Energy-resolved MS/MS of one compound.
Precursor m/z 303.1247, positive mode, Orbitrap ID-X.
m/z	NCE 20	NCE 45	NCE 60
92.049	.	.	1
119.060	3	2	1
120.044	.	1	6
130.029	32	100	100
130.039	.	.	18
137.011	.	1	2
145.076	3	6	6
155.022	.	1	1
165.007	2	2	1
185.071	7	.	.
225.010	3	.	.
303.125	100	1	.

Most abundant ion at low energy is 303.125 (C18H15N4O+); at high energy it is 130.029 (C8H4NO+).
adduct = [M+H]+
fragments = 130.029 C8H4NO+
formula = C18H14N4O
smiles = N#Cc1cccc(C(=O)N2CC(n3cnc4ccccc43)C2)c1
